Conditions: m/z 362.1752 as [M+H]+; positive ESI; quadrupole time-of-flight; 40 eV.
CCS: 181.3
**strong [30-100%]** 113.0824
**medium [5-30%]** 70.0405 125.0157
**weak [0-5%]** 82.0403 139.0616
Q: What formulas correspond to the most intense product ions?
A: 125.0157 C7H6Cl+, 113.0824 C4H9N4+, 82.0403 C3H4N3+, 70.0405 C2H4N3+
Q: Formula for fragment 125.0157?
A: C7H6Cl+
Q: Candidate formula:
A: C18H24ClN5O
Q: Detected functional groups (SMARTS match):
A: urea, benzene ring, aryl chloride
Q: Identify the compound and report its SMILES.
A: N(C(=O)N(C)Cc1nnc[nH]1)C1CCCCCC1c1ccc(Cl)cc1
